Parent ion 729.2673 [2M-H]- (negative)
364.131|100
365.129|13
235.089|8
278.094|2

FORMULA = C20H19N3O4
PRECURSOR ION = C40H37N6O8-
FRAGMENTS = 364.131 C20H18N3O4-, 235.089 C15H11N2O-
SMILES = CC(CNC(=O)c1nn(Cc2ccccc2)c(=O)c2ccccc12)C(=O)O
INSTRUMENT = Bruker timsTOF Pro 2
COLLISION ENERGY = 40 eV
CCS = 258.0
